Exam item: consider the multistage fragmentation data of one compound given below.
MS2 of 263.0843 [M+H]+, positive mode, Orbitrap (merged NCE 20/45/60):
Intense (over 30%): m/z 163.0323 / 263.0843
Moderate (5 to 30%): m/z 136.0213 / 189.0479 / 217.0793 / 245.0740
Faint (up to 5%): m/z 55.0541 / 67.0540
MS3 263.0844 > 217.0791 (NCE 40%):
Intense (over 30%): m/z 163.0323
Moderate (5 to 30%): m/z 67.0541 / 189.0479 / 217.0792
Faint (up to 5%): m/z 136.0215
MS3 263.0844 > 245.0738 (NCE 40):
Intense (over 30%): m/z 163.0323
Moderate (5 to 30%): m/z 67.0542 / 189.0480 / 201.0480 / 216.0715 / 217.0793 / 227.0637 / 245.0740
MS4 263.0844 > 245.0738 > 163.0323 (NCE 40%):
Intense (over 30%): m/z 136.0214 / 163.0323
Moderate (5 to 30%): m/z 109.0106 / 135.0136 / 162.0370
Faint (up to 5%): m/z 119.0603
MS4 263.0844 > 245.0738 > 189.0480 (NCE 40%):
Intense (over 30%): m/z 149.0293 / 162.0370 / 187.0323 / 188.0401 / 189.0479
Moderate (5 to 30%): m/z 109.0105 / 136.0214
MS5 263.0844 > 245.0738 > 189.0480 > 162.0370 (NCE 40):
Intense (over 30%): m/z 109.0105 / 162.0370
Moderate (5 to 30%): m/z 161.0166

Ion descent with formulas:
C13H15N2O2S+ -(CH2O2)-> C12H13N2S+
C13H15N2O2S+ -(H2O)-> C13H13N2OS+ -(C5H6O)-> C8H7N2S+
C13H15N2O2S+ -(H2O)-> C13H13N2OS+ -(C3H4O)-> C10H9N2S+ -(CHN)-> C9H8NS+
Q: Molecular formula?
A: C13H14N2O2S
Q: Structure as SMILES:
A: O=C(O)C1CCN(c2nc3ccccc3s2)CC1
